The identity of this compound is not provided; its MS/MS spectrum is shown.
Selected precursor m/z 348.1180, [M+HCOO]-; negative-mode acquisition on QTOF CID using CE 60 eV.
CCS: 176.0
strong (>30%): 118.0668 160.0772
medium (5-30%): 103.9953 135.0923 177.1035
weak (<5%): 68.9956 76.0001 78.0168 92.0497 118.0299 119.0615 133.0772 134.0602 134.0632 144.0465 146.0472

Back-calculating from [M+HCOO]-, 348.1180 - 44.9982 yields a neutral mass of 303.1198 Da.
Entry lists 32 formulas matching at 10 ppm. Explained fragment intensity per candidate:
C13H16F3N3O2 +1.1 ppm, 100%
C16H15F2N3O +4.9 ppm, 99%
C13H19F2N3OS -6.2 ppm, 99%
C9H12F3N9 +10.0 ppm, 100%
The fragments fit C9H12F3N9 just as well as C13H16F3N3O2, but the true formula is C13H16F3N3O2 (+1.1 ppm, RDBE 6).
Which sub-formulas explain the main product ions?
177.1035 C10H13N2O-, loss of C4H4F3NO3
160.0772 C10H10NO-, loss of C4H7F3N2O3
135.0923 C8H11N2-, loss of C6H6F3NO4
103.9953 C3F2NO-, loss of C11H17FN2O3
92.0497 C6H6N-, loss of C8H11F3N2O4
The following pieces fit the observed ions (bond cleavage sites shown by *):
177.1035 *NC(C)c1cccc(NC(C)=O)c1
160.0772 *C(C)c1cccc(NC(C)=O)c1
135.0923 *Nc1cccc(C(C)N*)c1
92.0497 *Nc1cccc(*)c1
Hence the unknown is C(C)(NC(=O)NCC(F)(F)F)c1cccc(NC(C)=O)c1, corresponding to C13H16F3N3O2.
